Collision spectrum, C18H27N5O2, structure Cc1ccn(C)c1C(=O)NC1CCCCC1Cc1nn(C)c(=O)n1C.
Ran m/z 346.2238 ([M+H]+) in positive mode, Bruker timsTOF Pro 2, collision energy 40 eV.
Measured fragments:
> 30 %: m/z 122.0603 [C7H8NO+]
5–30 %: m/z 96.0807 [C6H10N+], 126.0664 [C5H8N3O+], 208.1450 [C11H18N3O+]
≤ 5 %: m/z 81.0696 [C6H9+], 94.0653 [C6H8N+], 128.0820 [C5H10N3O+]
CCS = 185.0
